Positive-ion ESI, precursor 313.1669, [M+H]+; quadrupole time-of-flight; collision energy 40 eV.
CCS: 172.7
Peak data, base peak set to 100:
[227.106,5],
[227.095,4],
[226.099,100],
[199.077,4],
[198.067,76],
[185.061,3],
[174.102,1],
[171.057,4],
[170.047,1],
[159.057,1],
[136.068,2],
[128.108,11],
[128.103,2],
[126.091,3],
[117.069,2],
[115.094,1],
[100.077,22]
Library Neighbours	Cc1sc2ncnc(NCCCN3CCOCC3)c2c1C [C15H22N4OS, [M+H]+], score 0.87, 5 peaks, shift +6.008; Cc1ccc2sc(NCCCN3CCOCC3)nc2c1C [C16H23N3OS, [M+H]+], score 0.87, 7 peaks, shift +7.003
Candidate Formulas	C17H20N4O2 (+3.2 ppm), C9H25ClN8S (-4.9 ppm), C10H17FN10O (+8.1 ppm), C14H21F5N2 (-9.2 ppm); 31 CHNOPSFCl formulas within 10 ppm
Formula	C17H20N4O2
Fragments	226.099 C13H12N3O+, 198.067 C11H8N3O+, 171.057 C10H7N2O+, 128.108 C7H14NO+, 100.077 C5H10NO+
Neutral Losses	C4H9NO (morpholine) to 226.099
Smiles	c1ccc2c(c1)oc1c(NCCCN3CCOCC3)ncnc12
